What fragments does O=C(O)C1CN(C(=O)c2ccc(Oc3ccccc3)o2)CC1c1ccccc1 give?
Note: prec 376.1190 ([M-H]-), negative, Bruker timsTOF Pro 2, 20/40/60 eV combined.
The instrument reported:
[65.0043,4]
[93.0349,7]
[115.0550,3]
[117.0713,100]
[202.0510,32]
[238.0882,4]
[332.1298,17]
[376.1192,93]
